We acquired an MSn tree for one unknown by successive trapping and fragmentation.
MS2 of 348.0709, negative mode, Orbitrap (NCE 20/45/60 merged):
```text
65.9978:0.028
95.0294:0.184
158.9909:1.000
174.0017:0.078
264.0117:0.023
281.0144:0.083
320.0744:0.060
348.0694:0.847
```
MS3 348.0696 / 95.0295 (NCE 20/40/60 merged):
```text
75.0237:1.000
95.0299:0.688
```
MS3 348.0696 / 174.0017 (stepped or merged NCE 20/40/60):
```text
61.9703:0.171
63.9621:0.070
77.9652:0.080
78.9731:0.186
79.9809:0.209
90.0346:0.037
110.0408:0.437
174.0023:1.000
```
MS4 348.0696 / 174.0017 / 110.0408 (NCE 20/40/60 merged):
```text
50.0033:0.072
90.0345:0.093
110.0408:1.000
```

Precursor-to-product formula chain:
C17H15FNO4S-, minus C11H11NO4S gives C6H4F-
Identify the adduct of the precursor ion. [M-H]-
Molecular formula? C17H16FNO4S
SMILES: O=S(=O)(Nc1ccc2c(c1)OC1(CCCC1)O2)c1ccc(F)cc1
